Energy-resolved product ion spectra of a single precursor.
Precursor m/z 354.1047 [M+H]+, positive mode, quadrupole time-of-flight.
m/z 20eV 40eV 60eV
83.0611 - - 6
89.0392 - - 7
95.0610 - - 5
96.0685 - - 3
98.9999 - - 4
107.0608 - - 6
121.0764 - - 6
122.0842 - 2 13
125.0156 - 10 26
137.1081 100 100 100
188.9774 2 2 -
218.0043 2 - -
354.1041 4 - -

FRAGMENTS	137.1081 C8H13N2+, 125.0156 C7H6Cl+, 122.0842 C7H10N2+
FORMULA	C16H20ClN3O2S
SMILES	O=S(=O)(c1c(C)cccc1Cl)N1CC(C)(C)C1c1nccn1C
